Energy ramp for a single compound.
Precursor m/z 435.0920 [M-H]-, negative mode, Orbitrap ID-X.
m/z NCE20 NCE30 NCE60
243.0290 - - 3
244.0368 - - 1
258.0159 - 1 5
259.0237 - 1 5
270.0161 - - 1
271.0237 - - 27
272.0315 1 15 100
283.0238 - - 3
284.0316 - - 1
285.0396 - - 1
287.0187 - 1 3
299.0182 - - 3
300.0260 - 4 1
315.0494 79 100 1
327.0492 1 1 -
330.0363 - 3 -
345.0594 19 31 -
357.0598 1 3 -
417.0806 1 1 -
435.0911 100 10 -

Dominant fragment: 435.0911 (C20H19O11-) at low energy, 272.0315 (C14H8O6-) at high energy.
{"fragments": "345.0594 C17H13O8-, 315.0494 C16H11O7-, 272.0315 C14H8O6-, 271.0237 C14H7O6-", "formula": "C20H20O11", "class": "Benzopyrans / 1-benzopyrans", "name": "Irisxanthone", "smiles": "COc1c(O)ccc2c(=O)c3c(O)c(C4OC(CO)C(O)C(O)C4O)c(O)cc3oc12"}
